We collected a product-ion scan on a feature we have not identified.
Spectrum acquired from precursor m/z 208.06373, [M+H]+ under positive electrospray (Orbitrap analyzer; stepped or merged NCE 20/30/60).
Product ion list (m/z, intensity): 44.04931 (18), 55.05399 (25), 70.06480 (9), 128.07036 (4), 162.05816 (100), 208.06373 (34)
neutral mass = 207.0565
precursor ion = C7H14NO4S+
fragments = 162.05816 C6H12NO2S+, 128.07036 C6H10NO2+, 70.06480 C4H8N+, 55.05399 C4H7+, 44.04931 C2H6N+
neutral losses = CH2O2 (formic acid (or H2O + CO)) to 162.05816
formula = C7H13NO4S
rdbe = 2
groups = carboxylic acid, tertiary amine
smiles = CN(CC(=O)O)C1CCS(=O)(=O)C1
